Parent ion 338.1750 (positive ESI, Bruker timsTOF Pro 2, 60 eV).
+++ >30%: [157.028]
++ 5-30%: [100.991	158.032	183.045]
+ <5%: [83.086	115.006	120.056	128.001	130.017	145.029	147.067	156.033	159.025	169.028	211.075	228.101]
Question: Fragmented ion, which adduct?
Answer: [M+H]+
Question: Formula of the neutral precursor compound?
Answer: C16H24ClN5O
Question: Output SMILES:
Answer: Nc1ncnc(N2CCC(NC(=O)CC3CCCC3)CC2)c1Cl
